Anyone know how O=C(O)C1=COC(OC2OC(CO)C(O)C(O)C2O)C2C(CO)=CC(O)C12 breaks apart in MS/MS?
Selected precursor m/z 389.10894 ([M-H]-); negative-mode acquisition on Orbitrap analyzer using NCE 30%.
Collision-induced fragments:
89.02393 100
165.05521 79
59.01337 63
137.06029 61
139.03960 51
101.02396 50
209.04477 48
119.03451 43
183.06567 39
71.01341 39
113.02399 21
389.10764 21
99.04476 21
121.02901 19
227.05502 16
